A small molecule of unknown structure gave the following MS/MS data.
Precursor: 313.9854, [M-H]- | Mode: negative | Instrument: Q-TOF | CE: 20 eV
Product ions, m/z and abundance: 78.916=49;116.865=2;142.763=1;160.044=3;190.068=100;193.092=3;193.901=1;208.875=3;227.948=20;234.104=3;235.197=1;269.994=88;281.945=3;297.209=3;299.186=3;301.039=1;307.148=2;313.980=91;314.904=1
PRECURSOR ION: C12H10BrFNO3-
NEUTRAL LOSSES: CO2 (carbon dioxide) to 269.994
FORMULA: C12H11BrFNO3
GROUPS: carboxylic acid; amide; benzene ring; aryl fluoride; aryl bromide
SMILES: O=C(O)C1CC1C(=O)NCc1ccc(Br)c(F)c1
